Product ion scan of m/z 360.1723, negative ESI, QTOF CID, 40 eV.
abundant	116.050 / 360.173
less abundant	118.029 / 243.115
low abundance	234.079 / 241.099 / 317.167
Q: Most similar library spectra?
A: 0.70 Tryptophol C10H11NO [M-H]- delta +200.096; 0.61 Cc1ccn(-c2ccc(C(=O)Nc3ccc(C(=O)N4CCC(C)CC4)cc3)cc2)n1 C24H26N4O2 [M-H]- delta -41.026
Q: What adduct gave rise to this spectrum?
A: [M-H]-
Q: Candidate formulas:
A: C16H29Cl2N5 (-1.2 ppm), C22H23N3O2 (+1.5 ppm), C11H26ClF2N7O2 (-2.4 ppm), C11H29Cl2N7O2 (+10.0 ppm); 59 CHNOPSFCl formulas within 10 ppm
Q: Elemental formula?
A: C22H23N3O2
Q: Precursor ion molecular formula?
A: C22H22N3O2-
Q: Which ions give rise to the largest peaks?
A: 243.115 C14H15N2O2-; 118.029 C7H4NO-; 116.050 C8H6N-
Q: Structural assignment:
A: CC1CCN(C(=O)c2ccc(NC(=O)c3cc4ccccn4c3)cc2)CC1
